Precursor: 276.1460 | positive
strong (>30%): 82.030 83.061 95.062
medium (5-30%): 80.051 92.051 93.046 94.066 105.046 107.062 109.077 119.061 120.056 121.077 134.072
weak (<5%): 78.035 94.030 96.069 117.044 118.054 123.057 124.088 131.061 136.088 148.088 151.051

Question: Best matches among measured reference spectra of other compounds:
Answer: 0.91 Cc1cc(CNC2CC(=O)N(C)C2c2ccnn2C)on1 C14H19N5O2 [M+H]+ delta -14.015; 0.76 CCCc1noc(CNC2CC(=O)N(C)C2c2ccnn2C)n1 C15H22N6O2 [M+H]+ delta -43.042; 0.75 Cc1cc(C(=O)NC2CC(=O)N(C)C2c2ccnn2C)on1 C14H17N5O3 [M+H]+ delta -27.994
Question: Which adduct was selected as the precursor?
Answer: [M+H]+
Question: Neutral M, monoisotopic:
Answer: 275.1382
Question: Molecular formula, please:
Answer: C13H17N5O2
Question: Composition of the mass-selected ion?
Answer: C13H18N5O2+
Question: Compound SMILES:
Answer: CN1C(=O)CC(NCc2ccno2)C1c1ccnn1C
Question: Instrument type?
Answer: Bruker timsTOF Pro 2
Question: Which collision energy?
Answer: 60 eV
Question: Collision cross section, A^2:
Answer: 159.2
